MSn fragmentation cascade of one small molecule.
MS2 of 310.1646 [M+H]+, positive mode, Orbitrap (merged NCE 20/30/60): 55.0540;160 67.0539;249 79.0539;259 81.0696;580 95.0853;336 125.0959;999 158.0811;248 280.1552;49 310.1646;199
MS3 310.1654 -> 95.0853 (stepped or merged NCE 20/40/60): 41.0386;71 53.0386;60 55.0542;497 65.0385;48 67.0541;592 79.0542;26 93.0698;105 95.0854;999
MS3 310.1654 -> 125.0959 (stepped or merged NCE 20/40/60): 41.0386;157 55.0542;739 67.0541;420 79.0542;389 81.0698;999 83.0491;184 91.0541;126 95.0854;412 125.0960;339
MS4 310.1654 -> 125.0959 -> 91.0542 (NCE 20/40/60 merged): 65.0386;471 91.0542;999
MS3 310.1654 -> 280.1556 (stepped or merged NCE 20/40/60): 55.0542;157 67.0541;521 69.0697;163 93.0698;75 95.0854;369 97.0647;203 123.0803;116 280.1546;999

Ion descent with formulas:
C16H24NO5+ -(C9H13NO5)-> C7H11+
C16H24NO5+ -(C8H11NO4)-> C8H13O+ -(CH6O)-> C7H7+
C16H24NO5+ -(CH2O)-> C15H22NO4+
Based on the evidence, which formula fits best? C16H23NO5. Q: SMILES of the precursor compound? O=C(O)C12COCC1CN(C(=O)C1(C3CC3)CCOCC1)C2.
